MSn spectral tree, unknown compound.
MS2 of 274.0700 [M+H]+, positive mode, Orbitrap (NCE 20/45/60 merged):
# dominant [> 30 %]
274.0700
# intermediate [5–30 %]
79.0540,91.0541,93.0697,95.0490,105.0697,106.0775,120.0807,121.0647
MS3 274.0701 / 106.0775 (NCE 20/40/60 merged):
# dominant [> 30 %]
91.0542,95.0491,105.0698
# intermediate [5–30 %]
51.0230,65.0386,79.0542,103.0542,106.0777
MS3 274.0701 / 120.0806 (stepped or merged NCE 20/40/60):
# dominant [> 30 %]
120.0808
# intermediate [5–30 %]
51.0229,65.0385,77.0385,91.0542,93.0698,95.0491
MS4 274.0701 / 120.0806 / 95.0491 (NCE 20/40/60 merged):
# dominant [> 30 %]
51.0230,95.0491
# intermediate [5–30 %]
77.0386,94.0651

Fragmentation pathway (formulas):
C15H13FNOS+, minus C7H3FNOS gives C8H10+
What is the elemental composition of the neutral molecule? C15H12FNOS
SMILES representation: Cc1ccc(C)c(-n2sc3cc(F)ccc3c2=O)c1
